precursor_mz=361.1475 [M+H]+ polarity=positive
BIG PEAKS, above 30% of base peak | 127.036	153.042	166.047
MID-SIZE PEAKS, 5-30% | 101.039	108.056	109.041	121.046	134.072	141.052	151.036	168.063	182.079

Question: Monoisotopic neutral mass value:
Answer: 360.1398
Question: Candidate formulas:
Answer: C18H18F2N4O2 (+1.2 ppm), C23H21ClN2 (+2.5 ppm), C16H17F5N4 (+8.0 ppm), C15H28ClF2O3P (-8.4 ppm), C9H22ClFN8O4 (-9.5 ppm); 87 CHNOPSFCl formulas within 10 ppm
Question: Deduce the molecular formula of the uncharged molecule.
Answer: C18H18F2N4O2
Question: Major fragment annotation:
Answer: 166.047 C9H6F2N+, 141.052 C8H7F2+, 127.036 C7H5F2+
Question: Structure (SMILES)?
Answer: Cn1cc(-c2cc(CN3CCOC(c4ccc(F)cc4F)C3)on2)cn1
Question: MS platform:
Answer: Bruker timsTOF Pro 2
Question: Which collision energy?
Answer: 60 eV
Question: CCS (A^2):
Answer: 190.8
